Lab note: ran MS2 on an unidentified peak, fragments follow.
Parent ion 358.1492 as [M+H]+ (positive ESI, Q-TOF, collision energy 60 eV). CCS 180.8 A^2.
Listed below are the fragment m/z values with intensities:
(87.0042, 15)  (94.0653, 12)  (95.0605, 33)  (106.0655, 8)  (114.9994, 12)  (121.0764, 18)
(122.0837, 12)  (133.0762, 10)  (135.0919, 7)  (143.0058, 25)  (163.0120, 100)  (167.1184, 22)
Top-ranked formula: C15H18F3N5O2. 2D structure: FC(F)(F)c1cc(C(=O)NCC2CCCOC2c2ccnn2C)[nH]n1.
